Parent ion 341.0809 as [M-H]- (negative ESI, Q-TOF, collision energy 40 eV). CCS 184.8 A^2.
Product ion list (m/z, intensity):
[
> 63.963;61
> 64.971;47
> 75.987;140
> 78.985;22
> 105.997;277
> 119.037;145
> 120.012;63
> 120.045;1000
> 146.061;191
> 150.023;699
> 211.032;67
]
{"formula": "C14H18N2O6S", "smiles": "c1(C(=O)O)ccc(C(=O)NCCS(=O)(=O)N2CCOCC2)cc1", "name": "4-{[2-(morpholine-4-sulfonyl)ethyl]carbamoyl}benzoic acid"}
